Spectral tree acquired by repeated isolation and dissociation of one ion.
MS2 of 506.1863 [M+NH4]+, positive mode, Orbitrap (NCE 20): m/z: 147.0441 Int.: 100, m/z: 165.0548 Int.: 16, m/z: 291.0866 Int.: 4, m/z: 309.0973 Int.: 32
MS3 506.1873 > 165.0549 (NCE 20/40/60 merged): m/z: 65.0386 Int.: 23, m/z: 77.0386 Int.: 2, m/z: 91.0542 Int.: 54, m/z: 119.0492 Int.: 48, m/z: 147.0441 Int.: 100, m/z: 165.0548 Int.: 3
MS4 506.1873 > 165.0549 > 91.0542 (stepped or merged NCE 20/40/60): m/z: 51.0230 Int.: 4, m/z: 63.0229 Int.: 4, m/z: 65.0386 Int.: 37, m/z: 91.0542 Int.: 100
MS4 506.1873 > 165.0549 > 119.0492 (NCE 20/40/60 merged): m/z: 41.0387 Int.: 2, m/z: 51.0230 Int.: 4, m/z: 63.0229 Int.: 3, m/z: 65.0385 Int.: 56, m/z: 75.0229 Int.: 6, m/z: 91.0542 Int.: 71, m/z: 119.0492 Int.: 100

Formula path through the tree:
C21H32NO13+ -(C12H23NO10)-> C9H9O3+ -(C2H2O3)-> C7H7+
C21H32NO13+ -(C12H23NO10)-> C9H9O3+ -(CH2O2)-> C8H7O+
1. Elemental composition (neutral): C21H28O13
2. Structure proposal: O=C(C=Cc1ccc(O)cc1)OCC1OC(O)C(OC2OC(CO)C(O)C(O)C2O)C(O)C1O
